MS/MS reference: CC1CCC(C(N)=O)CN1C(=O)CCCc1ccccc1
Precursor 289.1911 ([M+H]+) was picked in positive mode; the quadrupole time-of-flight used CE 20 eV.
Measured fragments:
>30% at m/z 98.0967 [C6H12N+] 126.0915 [C7H12NO+] 143.1183 [C7H15N2O+] 272.1650 [C17H22NO2+] 289.1915 [C17H25N2O2+].
5-30% at m/z 147.0807 [C10H11O+] 244.1695 [C16H22NO+].
